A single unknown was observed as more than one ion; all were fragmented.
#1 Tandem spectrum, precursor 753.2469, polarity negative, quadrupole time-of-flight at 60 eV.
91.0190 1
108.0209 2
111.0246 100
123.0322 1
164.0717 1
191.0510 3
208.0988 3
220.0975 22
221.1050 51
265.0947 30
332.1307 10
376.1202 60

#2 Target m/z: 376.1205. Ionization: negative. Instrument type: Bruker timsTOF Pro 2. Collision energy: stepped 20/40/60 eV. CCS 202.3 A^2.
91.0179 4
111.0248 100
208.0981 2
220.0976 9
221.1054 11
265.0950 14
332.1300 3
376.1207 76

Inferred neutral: 377.1271 from 753.2469 as [2M-H]-, 377.1278 from 376.1205 as [M-H]-
What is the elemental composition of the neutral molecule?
C19H20FNO6
Which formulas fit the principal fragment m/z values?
from the [2M-H]- precursor, 376.1202 C19H19FNO6-; 332.1307 C18H19FNO4-; 220.0975 C12H14NO3-
Elucidated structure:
c1cc(F)ccc1OCc1ccc(C(=O)NC(C(=O)O)C2CCCOC2)o1
